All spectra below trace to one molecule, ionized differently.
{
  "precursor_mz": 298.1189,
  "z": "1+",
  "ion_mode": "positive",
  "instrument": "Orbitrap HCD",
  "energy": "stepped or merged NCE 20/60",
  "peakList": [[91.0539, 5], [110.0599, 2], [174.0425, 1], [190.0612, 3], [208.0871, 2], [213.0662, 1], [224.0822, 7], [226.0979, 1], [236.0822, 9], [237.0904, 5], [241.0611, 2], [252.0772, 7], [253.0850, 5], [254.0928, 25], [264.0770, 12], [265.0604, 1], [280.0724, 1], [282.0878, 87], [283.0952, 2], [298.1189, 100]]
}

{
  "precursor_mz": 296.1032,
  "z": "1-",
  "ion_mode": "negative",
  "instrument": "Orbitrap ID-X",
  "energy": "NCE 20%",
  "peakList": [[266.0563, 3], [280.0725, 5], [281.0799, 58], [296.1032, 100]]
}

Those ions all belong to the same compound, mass 297.1116 from 298.1189 as [M+H]+, 297.1105 from 296.1032 as [M-H]-.
1. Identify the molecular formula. C16H15N3O3
2. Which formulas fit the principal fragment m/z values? from the [M+H]+ precursor, 282.0878 C15H12N3O3+; 264.0770 C15H10N3O2+; 254.0928 C14H12N3O2+; 252.0772 C14H10N3O2+; 236.0822 C14H10N3O+
3. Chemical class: Diazanaphthalenes / Benzodiazines
4. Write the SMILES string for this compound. COc1cc2ncnc(Nc3cccc(O)c3)c2cc1OC
5. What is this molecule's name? whi-p180
